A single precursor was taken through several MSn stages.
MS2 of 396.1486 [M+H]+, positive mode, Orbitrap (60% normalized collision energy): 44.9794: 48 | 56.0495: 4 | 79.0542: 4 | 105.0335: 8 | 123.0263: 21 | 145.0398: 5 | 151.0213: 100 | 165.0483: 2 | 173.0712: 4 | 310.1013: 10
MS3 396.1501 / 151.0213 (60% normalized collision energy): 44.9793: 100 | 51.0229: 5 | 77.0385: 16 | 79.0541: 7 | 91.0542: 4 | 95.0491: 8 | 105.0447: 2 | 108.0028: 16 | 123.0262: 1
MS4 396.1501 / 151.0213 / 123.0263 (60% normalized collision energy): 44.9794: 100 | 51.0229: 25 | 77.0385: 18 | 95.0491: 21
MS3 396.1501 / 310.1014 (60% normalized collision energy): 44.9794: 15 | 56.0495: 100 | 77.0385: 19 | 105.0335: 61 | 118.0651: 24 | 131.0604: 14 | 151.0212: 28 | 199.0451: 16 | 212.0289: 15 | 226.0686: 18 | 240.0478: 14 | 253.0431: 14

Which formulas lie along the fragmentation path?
C20H22N5O2S+, minus C12H15N5O gives C8H7OS+, minus CO gives C7H7S+
1. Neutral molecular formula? C20H21N5O2S
2. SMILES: CSc1ccccc1C(=O)N1CCN(c2ccc3nnn(C)c(=O)c3c2)CC1
